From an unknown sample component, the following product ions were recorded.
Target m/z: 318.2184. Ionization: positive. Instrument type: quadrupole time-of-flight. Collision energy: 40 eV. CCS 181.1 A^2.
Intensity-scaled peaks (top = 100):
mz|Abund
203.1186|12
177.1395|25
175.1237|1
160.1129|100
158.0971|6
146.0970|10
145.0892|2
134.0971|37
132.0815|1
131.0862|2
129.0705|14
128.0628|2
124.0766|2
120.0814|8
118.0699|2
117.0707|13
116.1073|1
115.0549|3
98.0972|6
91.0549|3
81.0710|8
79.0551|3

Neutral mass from [M+H]+: 318.2184 - 1.0073 = 317.2111 Da.
Only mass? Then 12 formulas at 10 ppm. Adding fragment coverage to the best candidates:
C18H27N3O2 +2.5 ppm, 95%
C8H25F2N9O2 +3.8 ppm, 36%
C11H24FN9O +7.4 ppm, 37%
C13H25F2N7 -8.9 ppm, 32%
Selected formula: C18H27N3O2 (error +2.5 ppm, RDBE 7).
Major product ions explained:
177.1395 C11H17N2+, loss of C7H11NO2
160.1129 C11H14N+, loss of C7H14N2O2
134.0971 C9H12N+, loss of C9H16N2O2
129.0705 C10H9+, loss of C8H19N3O2
117.0707 C9H9+, loss of C9H19N3O2
Fragment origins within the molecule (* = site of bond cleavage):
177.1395 *NC1CCN(C)C1c1ccccc1
160.1129 *C1CCN(C)C1c1ccccc1
134.0971 *CN(C)C(*)c1ccccc1
The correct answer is 1-(2-hydroxycyclohexyl)-3-(1-methyl-2-phenylpyrrolidin-3-yl)urea, C18H27N3O2, SMILES CN1CCC(NC(=O)NC2CCCCC2O)C1c1ccccc1.
Stereochemistry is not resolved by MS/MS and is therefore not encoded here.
